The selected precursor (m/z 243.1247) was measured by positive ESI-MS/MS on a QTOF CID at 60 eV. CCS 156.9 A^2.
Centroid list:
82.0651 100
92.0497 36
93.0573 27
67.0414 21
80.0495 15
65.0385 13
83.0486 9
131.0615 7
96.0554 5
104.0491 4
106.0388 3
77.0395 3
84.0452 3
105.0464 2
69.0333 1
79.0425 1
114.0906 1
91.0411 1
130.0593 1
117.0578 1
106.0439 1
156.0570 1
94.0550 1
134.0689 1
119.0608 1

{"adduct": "[M+H]+", "precursor_ion": "C13H15N4O+", "formula": "C13H14N4O", "groups": "amide; pyridine; pyrazole", "smiles": "O=C(Nc1ccn(Cc2ccncc2)n1)C1CC1", "name": "N-{1-[(pyridin-4-yl)methyl]-1H-pyrazol-3-yl}cyclopropanecarboxamide"}
